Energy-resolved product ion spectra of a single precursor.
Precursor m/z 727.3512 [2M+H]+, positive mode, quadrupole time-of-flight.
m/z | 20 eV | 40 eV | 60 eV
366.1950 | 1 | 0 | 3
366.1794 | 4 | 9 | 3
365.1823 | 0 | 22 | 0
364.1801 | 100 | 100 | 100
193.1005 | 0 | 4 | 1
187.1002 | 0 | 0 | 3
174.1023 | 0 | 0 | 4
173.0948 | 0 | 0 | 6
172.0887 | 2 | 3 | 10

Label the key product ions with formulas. 364.1801 C17H26N5O2S+
Formula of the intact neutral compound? C17H25N5O2S
What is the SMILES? CC(c1ccc(-n2cncn2)cc1)N(C)S(=O)(=O)N1CCCCCC1
Name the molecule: N-methyl-N-{1-[4-(1H-1,2,4-triazol-1-yl)phenyl]ethyl}azepane-1-sulfonamide
